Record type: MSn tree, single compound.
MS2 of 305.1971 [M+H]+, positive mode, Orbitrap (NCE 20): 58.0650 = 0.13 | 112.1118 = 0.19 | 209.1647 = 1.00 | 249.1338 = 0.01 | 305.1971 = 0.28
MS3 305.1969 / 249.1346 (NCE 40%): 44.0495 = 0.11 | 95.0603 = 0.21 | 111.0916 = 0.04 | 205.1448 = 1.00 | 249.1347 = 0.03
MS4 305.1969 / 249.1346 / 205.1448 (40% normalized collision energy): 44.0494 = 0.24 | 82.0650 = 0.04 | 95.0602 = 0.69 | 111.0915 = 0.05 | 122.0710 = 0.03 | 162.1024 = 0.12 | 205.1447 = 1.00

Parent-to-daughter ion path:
C16H25N4O2+, minus C4H8 gives C12H17N4O2+, minus CO2 gives C11H17N4+
Q: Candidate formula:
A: C16H24N4O2
Q: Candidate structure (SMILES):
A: CN1CC(CN2CCCC(COc3ncccn3)C2)CC1=O
